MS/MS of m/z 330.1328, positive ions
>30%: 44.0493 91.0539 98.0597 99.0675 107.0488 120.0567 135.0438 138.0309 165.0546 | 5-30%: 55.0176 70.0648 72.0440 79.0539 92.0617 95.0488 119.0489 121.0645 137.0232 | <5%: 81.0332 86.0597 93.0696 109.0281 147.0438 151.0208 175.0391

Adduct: [M+H]+
Formula: C18H19NO5
Fragments: 165.0546 C9H9O3+; 135.0438 C8H7O2+; 120.0567 C8H8O+; 107.0488 C7H7O+; 99.0675 C5H9NO+; 98.0597 C5H8NO+; 91.0539 C7H7+; 44.0493 C2H6N+
Smiles: CC(Oc1ccc2c(c1)OCO2)C(=O)NCCOc1ccccc1
Instrument: Orbitrap ID-X
Collision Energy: NCE 60
